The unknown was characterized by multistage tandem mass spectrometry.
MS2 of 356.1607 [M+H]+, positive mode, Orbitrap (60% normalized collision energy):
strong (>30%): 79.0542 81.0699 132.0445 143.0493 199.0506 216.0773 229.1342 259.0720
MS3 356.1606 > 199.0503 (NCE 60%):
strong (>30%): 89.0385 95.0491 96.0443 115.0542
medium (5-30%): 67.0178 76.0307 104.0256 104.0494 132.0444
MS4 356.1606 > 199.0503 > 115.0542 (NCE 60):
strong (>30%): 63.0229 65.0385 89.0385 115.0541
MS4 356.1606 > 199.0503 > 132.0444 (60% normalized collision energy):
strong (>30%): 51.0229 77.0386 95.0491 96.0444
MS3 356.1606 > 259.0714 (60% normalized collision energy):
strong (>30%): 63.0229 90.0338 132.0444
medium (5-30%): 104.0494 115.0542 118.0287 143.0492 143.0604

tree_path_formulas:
C19H22N3O4+ -(C8H15NO2)-> C11H7N2O2+
C19H22N3O4+ -(C6H11N)-> C13H11N2O4+
Formula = C19H21N3O4
Smiles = COC(=O)Cc1cc(=O)n(-c2ccc(C(=O)N3C4CCC3CC4)cc2)[nH]1
